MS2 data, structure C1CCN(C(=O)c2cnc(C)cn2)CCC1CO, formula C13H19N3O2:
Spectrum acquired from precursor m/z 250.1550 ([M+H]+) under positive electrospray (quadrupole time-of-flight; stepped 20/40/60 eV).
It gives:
• 93.045 = 0.75 [C5H5N2+]
• 95.086 = 0.15 [C7H11+]
• 112.113 = 0.25 [C7H14N+]
• 121.040 = 0.26 [C6H5N2O+]
• 138.067 = 0.05 [C6H8N3O+]
• 150.067 = 0.14 [C7H8N3O+]
• 232.145 = 0.25 [C13H18N3O+]
• 250.156 = 1.00 [C13H20N3O2+]
